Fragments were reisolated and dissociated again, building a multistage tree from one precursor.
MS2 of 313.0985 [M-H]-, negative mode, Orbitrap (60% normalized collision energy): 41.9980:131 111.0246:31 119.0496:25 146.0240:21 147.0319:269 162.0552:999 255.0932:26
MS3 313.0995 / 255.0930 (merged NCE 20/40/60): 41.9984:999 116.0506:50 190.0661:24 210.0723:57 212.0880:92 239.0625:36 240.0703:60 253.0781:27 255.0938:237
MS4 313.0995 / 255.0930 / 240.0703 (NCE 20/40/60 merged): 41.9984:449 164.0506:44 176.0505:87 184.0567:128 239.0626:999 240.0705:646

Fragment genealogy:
C17H14FN2O3-, minus C2H2O2 gives C15H12FN2O-, minus CH3 gives C14H9FN2O-
- Assigned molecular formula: C17H15FN2O3
- What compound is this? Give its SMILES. O=C(COc1cccc2c1CCNC2=O)Nc1ccc(F)cc1
